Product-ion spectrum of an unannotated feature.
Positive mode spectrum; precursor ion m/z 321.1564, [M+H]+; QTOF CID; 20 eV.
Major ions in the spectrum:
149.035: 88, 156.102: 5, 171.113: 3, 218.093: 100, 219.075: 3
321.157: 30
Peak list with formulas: 218.093 C11H12N3O2+, 156.102 C8H14NO2+, 149.035 C7H5N2O2+
Label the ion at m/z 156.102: C8H14NO2+
State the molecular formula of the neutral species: C15H20N4O4
Detected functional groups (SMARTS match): carboxylic acid, amide, tertiary amine, pyridine
Structure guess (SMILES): CCN(CC(=O)O)C1CC(NC(=O)c2ccc(C(N)=O)nc2)C1
